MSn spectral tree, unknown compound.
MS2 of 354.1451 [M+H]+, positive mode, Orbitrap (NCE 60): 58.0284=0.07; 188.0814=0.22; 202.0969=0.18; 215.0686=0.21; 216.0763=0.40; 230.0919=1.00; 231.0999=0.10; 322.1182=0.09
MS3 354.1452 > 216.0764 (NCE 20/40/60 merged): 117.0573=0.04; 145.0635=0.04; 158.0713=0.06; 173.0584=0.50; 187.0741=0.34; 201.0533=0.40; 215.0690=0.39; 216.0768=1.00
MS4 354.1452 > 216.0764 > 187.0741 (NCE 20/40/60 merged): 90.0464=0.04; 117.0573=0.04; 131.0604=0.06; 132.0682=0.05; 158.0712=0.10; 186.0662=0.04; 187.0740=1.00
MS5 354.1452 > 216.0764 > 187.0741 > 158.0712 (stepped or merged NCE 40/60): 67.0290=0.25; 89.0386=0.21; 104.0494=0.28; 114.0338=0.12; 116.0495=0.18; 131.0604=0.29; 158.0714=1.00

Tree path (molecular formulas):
C19H20N3O4+ -(C8H10O2)-> C11H10N3O2+ -(CHO)-> C10H9N3O+ -(CHO)-> C9H8N3+
- What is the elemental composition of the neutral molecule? C19H19N3O4
- What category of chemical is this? Organoheterocyclic compounds > Diazines > Pyrimidines and pyrimidine derivatives
- Proposed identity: 2-[2-amino-5-(3-methoxyphenoxy)-6-methylpyrimidin-4-yl]-5-methoxyphenol
- Top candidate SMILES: COc1cccc(Oc2c(C)nc(N)nc2-c2ccc(OC)cc2O)c1
